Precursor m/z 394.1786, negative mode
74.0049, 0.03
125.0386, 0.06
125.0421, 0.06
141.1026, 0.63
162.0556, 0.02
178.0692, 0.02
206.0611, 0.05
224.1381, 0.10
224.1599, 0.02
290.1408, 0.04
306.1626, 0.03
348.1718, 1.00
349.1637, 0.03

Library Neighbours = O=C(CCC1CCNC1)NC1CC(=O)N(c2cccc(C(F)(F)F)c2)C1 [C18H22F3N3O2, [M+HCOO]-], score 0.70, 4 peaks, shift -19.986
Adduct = [M+HCOO]-
Neutral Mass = 349.1802
Formula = C18H24FN3O3
Smiles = CC(=O)NC1CCCN(C(=O)CN2CCOc3cccc(F)c3C2)C1
Instrument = Bruker timsTOF Pro 2
Collision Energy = stepped 20/40/60 eV
Ccs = 188.0
